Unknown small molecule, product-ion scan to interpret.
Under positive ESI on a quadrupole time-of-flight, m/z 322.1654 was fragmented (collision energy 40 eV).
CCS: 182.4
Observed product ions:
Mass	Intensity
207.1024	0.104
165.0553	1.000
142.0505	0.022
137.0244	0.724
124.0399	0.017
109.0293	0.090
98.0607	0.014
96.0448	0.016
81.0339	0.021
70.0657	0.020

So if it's [M+H]+, the molecule itself is 322.1654 - 1.0073 = 321.1581 Da.
formula_candidates=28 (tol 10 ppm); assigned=C17H23NO5; error=+1.6 ppm; rdbe=7
With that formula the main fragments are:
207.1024 C12H15O3+, loss of C5H9NO2
165.0553 C9H9O3+, loss of C8H15NO2
109.0293 C6H5O2+, loss of C11H19NO3
Fragment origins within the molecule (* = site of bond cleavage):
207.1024 *C(=O)c1ccc(OCCC)c(OCC)c1
165.0553 *Oc1ccc(C(*)=O)cc1OCC
Taken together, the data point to CCCOc1ccc(C(=O)N2CCC(C(=O)O)C2)cc1OCC (C17H23NO5).
